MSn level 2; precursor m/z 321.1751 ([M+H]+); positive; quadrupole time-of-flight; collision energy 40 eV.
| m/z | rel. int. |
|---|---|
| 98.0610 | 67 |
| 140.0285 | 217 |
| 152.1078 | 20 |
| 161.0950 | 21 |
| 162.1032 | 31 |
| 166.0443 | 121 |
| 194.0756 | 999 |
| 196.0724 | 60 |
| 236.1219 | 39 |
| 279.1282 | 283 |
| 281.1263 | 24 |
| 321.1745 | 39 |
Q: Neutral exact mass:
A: 320.1671
Q: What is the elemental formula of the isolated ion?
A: C16H25N4OS+
Q: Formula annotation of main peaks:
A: 279.1282 C13H19N4OS+; 236.1219 C12H18N3S+; 194.0756 C9H12N3S+; 166.0443 C7H8N3S+; 162.1032 C9H12N3+; 140.0285 C5H6N3S+; 98.0610 C5H8NO+
Q: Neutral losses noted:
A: C3H6 (propene) to 279.1282
Q: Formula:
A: C16H24N4OS
Q: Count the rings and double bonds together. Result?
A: 7
Q: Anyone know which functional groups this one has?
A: lactam; aniline nitrogen; thioether; piperidine
Q: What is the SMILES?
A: CC(C)Sc1ccc(N2CCCC(N3CCCC3=O)C2)nn1
